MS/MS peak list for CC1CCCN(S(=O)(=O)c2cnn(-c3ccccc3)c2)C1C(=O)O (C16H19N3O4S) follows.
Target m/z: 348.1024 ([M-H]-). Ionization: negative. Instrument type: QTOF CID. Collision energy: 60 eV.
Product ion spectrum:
BEGIN PEAKS
92.0513/93
115.0427/4
116.0511/65
141.0457/8 C9H5N2-
143.0619/100 C9H7N2-
END PEAKS
Ion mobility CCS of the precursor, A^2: 178.7
